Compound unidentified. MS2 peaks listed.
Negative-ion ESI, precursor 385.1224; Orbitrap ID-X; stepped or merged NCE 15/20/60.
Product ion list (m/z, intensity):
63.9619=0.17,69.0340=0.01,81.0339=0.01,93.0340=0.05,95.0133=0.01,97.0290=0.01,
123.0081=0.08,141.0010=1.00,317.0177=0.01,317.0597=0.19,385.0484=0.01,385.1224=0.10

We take [M-H]-, so the intact neutral weighs 385.1224 + 1.0073 = 386.1297 Da.
Only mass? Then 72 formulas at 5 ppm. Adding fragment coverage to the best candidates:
C10H20F2N8O4S +0.1 ppm, 100%
C17H26ClF3O2S +0.7 ppm, 100%
C20H22N2O4S -0.9 ppm, 100%
C11H24FN6O4PS -1.2 ppm, 100%
C12H24ClFN6O3S -1.7 ppm, 100%
Equal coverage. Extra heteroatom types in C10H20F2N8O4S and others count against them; C20H22N2O4S stands (-0.9 ppm, RDBE 11).
Top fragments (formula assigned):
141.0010 C6H5O2S-, loss of C14H16N2O2
63.9619 O2S-, loss of C20H21N2O2
Confirmed: CN(C)C(=O)c1cccc(C(=O)NC2CC(S(=O)(=O)c3ccccc3)C2)c1 (C20H22N2O4S).
